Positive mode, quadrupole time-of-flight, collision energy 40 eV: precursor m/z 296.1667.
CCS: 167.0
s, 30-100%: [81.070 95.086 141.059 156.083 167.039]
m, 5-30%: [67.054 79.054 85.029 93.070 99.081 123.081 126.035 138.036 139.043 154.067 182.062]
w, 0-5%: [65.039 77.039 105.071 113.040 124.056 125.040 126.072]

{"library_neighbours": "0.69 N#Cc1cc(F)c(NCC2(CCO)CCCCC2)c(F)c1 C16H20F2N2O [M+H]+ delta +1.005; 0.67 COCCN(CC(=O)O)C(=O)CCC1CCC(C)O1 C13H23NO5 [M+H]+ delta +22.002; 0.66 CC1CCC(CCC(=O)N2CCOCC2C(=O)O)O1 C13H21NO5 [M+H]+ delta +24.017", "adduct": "[M+H]+", "formula": "C16H22FNO3", "name": "N-(4-fluoro-2-methoxyphenyl)-N-methyl-3-(5-methyloxolan-2-yl)propanamide", "smiles": "COc1cc(F)ccc1N(C)C(=O)CCC1CCC(C)O1"}
